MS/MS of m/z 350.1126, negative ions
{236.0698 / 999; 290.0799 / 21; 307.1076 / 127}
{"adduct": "[M-H]-", "candidate_formulas": "C17H16F3N3O2 (+1.2 ppm), C12H14FN9O3 (-1.4 ppm), C13H23FN3O3PS (+4.8 ppm), C13H21NO10 (+9.5 ppm); 78 CHNOPSFCl formulas within 10 ppm", "formula": "C17H16F3N3O2", "fragments": "307.1076 C16H14F3N2O-; 236.0698 C13H9F3N-", "smiles": "NC(=O)NCCC(=O)Nc1ccc(-c2ccccc2)c(C(F)(F)F)c1", "instrument": "Bruker timsTOF Pro 2", "collision_energy": "40 eV", "ccs": "182.9"}
